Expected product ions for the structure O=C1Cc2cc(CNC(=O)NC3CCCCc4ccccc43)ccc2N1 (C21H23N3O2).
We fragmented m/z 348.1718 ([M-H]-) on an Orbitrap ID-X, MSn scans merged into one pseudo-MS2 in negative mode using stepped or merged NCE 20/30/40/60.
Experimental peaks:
41.998 (158), 59.025 (30), 65.040 (88), 116.051 (22), 144.045 (999), 145.053 (81), 161.072 (158), 203.118 (218), 348.171 (634)
